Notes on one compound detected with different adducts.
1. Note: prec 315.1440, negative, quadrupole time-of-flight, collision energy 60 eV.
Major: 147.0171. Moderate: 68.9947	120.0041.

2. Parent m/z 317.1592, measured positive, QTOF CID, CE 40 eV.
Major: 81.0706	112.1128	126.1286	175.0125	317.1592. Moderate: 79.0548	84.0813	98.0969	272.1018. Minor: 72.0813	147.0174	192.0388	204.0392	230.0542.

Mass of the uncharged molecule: 316.1513 from 315.1440 as [M-H]-, 316.1519 from 317.1592 as [M+H]+.
Which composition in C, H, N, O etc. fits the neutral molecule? C14H19F3N4O. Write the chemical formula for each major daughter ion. from the [M+H]+ precursor, 175.0125 C6H2F3N2O+; 126.1286 C8H16N+; 112.1128 C7H14N+; 84.0813 C5H10N+; 81.0706 C6H9+. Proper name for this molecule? N-[(1-ethylpiperidin-2-yl)methyl]-2-(trifluoromethyl)pyrimidine-5-carboxamide. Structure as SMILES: CCN1CCCCC1CNC(=O)c1cnc(C(F)(F)F)nc1.
